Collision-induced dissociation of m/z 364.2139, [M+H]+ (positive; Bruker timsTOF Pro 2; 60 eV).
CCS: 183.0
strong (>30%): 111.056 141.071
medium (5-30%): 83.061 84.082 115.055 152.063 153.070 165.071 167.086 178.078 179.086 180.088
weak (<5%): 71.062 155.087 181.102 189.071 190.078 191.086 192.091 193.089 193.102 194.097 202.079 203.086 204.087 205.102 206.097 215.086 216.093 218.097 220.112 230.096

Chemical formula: C21H25N5O
Name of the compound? 2-(4-{2-methyl-2-[(naphthalen-1-yl)methyl]pyrrolidine-1-carbonyl}-1H-1,2,3-triazol-1-yl)ethan-1-amine
Give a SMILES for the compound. CC1(Cc2cccc3ccccc23)CCCN1C(=O)c1cn(CCN)nn1
